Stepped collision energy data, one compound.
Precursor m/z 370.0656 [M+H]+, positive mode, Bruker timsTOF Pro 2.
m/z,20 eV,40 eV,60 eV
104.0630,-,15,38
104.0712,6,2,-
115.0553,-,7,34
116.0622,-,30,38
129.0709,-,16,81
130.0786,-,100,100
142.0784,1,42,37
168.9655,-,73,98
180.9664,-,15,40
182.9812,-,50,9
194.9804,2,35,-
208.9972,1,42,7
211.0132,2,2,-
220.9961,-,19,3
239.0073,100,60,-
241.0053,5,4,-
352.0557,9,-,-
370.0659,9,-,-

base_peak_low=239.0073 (C11H12BrO+); base_peak_high=130.0786 (C10H10+)
fragments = 239.0073 C11H12BrO+, 220.9961 C11H10Br+, 208.9972 C10H10Br+, 194.9804 C9H8Br+, 182.9812 C8H8Br+, 180.9664 C8H6Br+, 168.9655 C7H6Br+, 142.0784 C11H10+
formula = C16H20BrNO4
smiles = CN(CCC(=O)O)C(=O)C1(c2cccc(Br)c2)CCOCC1
